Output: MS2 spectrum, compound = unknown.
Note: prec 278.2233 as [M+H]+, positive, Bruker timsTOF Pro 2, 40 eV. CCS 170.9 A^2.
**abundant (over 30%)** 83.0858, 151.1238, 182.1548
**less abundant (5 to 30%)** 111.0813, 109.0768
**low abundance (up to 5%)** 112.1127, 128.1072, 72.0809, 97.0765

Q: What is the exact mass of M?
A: 277.2154
Q: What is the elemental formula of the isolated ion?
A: C16H28N3O+
Q: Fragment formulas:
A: 182.1548 C11H20NO+, 151.1238 C9H15N2+, 111.0813 C7H11O+, 109.0768 C6H9N2+, 83.0858 C6H11+
Q: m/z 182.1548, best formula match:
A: C11H20NO+
Q: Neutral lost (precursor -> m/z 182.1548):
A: C5H8N2
Q: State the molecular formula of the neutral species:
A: C16H27N3O
Q: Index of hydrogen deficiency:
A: 5
Q: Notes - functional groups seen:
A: amide, pyrazole
Q: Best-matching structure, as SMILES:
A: Cc1cc(C)n(CC(C)CNC(=O)C2CCCCC2)n1
